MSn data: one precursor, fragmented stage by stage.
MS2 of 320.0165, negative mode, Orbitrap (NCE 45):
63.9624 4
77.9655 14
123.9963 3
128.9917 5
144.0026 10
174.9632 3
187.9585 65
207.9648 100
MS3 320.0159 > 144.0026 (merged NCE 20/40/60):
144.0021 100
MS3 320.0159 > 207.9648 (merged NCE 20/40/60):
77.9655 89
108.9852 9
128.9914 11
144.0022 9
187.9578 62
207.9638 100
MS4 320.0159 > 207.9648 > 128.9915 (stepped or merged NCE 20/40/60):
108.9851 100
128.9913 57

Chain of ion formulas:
C12H12ClFNO4S- -(C6H8O2)-> C6H4ClFNO2S- -(HNO2S)-> C6H3ClF-
Question: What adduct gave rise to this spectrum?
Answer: [M-H]-
Question: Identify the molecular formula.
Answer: C12H13ClFNO4S
Question: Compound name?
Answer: rac-(1R,3S)-3-(4-chloro-2-fluorobenzenesulfonamido)cyclopentane-1-carboxylic acid
Question: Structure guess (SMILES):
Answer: C1(C(=O)O)CCC(NS(=O)(=O)c2ccc(Cl)cc2F)C1
